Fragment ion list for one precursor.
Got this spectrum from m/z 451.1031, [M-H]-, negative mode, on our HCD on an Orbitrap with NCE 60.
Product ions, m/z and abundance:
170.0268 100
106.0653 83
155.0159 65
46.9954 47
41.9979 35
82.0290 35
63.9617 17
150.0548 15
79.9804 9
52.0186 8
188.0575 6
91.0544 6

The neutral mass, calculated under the [M-H]- assumption, is 451.1031 + 1.0073 = 452.1104 Da.
Formula: C20H25ClN4O2S2, -0.8 ppm, RDBE 10 (one of 172 candidates at 5 ppm).
Product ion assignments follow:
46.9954 CH3S-, loss of C19H21ClN4O2S
41.9979 CNO-, loss of C19H24ClN3OS2; cyanate
Identified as CCCSc1ncc(Cl)c(C(=O)NC(CCSC)C(=O)Nc2ccc(C)cc2)n1 (molecular formula C20H25ClN4O2S2).
